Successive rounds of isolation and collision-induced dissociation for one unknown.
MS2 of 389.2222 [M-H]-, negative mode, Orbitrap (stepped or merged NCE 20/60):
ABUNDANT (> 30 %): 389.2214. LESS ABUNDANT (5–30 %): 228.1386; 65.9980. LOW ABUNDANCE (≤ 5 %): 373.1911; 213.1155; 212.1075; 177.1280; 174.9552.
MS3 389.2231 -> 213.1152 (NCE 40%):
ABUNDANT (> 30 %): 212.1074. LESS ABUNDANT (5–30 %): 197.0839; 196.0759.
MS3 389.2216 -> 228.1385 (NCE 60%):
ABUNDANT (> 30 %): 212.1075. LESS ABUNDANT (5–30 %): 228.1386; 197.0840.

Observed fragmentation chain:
C25H29N2O2- -(C11H14NO)-> C14H15NO-
C25H29N2O2- -(C10H11NO)-> C15H18NO-
MolecularFormula: C25H30N2O2. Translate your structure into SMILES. CC(C)c1cc(C=C(C#N)C(=O)NCCCc2ccccc2)cc(C(C)C)c1O.
